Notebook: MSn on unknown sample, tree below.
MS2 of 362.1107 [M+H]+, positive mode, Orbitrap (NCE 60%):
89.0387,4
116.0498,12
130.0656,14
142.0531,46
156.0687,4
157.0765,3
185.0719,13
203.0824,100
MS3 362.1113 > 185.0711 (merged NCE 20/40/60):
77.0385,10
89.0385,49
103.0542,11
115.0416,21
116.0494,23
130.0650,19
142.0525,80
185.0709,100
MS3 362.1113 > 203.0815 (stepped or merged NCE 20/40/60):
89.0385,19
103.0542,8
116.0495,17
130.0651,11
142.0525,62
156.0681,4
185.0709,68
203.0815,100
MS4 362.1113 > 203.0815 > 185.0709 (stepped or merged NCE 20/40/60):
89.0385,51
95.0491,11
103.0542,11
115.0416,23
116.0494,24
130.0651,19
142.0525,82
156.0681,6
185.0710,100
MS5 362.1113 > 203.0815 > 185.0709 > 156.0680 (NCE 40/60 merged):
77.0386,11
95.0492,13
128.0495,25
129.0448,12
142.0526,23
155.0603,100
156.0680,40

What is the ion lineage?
C18H15F3N3O2+ -(C7H6F3NO)-> C11H9N2O+
Which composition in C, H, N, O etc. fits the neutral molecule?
C18H14F3N3O2
Compound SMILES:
Cc1cc(C(=O)Nc2ccc(OC(F)F)c(F)c2)nn1-c1ccccc1
